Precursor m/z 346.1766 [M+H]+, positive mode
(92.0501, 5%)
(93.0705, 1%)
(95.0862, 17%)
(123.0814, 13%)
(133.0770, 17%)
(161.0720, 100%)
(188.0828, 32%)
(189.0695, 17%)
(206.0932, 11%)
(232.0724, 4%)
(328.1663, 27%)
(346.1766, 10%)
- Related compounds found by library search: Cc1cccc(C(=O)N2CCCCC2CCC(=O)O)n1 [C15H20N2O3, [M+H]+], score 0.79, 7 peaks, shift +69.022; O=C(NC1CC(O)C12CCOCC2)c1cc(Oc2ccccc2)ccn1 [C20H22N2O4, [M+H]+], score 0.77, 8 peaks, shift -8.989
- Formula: C18H23N3O4
- Which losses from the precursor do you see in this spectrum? H2O (water) to 328.1663
- Count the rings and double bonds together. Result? 9
- Propose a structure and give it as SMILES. Cn1c(=O)n(CC(=O)NC2(C)CCCCC2C(=O)O)c2ccccc21
- Instrument: Bruker timsTOF Pro 2
- Energy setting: stepped 20/40/60 eV
- CCS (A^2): 182.1
